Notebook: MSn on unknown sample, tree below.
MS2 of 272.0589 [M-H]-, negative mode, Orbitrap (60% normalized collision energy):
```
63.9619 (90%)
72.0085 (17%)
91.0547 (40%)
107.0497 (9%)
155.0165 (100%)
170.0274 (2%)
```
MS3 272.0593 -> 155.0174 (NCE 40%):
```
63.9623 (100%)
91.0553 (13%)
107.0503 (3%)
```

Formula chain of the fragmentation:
C11H14NO5S- -(C4H7NO3)-> C7H7O2S-
Which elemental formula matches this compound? C11H15NO5S
Identify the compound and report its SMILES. Cc1ccc(S(=O)(=O)NC(C(=O)O)C(C)O)cc1
